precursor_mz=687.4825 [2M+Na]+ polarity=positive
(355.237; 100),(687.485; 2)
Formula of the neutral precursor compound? C20H32N2O2. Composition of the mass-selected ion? C40H64N4NaO4+. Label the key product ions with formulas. 355.237 C20H32N2NaO2+. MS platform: Bruker timsTOF Pro 2. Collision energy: 20/40/60 eV combined. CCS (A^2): 278.4.
